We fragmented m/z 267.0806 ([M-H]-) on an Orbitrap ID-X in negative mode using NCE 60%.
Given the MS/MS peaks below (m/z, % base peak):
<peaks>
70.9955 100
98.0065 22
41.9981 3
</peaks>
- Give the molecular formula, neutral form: C12H16N2O3S
- Which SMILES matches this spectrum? Cc1ncsc1C(=O)N1CCC(CC(=O)O)CC1
